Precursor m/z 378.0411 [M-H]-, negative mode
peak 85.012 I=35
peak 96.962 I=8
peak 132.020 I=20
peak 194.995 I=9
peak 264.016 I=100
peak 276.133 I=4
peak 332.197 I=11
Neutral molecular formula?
C13H13ClF3N5OS
Parent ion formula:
C13H12ClF3N5OS-
Which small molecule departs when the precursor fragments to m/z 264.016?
C4H6N2S
What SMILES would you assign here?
CCc1nnsc1C(=O)NCCNc1ncc(C(F)(F)F)cc1Cl
Which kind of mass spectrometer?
Bruker timsTOF Pro 2
Which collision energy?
stepped 20/40/60 eV
Collision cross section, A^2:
187.4
